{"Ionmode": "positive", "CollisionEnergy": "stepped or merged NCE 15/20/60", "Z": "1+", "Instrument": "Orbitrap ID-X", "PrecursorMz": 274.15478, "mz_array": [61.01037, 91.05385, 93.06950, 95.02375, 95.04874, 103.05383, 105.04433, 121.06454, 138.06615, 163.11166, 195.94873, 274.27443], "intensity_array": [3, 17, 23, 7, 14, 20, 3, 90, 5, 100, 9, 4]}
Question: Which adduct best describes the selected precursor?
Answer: [M+H]+
Question: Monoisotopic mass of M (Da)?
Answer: 273.1477
Question: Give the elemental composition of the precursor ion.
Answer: C15H20N3O2+
Question: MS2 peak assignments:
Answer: 163.11166 C11H15O+; 121.06454 C8H9O+; 93.06950 C7H9+
Question: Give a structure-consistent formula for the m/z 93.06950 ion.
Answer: C7H9+
Question: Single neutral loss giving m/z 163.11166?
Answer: C4H5N3O
Question: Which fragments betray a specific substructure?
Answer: 91.05385 = benzyl/tropylium
Question: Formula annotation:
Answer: C15H19N3O2
Question: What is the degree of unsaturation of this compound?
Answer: 8
Question: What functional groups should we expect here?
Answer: amide; benzene ring; pyrazole
Question: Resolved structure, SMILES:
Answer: CC(C)Oc1ccc(C(C)NC(=O)c2cn[nH]c2)cc1
